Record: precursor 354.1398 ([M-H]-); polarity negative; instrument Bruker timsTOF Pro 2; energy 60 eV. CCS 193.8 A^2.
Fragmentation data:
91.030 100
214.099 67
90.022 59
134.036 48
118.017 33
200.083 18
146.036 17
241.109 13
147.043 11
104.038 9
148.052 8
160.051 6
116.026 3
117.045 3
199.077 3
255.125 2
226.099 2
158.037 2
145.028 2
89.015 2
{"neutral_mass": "355.1467", "formula": "C18H21N5OS", "rdbe": "11", "groups": "amide; tertiary amine; nitrile; piperidine; thiazole", "smiles": "CN(Cc1nccs1)C1CC12CCN(C(=O)c1cc(C#N)c[nH]1)CC2"}
